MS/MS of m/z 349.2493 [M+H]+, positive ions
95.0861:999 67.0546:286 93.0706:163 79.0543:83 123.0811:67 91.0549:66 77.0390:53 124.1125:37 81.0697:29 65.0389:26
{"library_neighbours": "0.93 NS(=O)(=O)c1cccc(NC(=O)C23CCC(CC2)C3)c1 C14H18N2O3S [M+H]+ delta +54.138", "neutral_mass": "348.2413", "candidate_formulas": "C17H33FN2O4 (-1.2 ppm), C20H32N2O3 (+2.1 ppm), C18H34F2N2S (+2.7 ppm), C18H29FN6 (-5.0 ppm), C14H33N6O2P (+5.1 ppm); 17 CHNOPSFCl formulas within 10 ppm", "formula": "C20H32N2O3", "fragments": "124.1125 C8H14N+, 123.0811 C8H11O+, 95.0861 C7H11+, 93.0706 C7H9+, 91.0549 C7H7+, 79.0543 C6H7+, 77.0390 C6H5+, 67.0546 C5H7+", "groups": "amide; methoxy; pyrrolidine", "smiles": "COC(C)C(=O)N1CC2(CCC2)CC1CNC(=O)C12CCCCC1C2", "instrument": "Bruker timsTOF Pro 2", "collision_energy": "60 eV", "ccs": "192.0"}
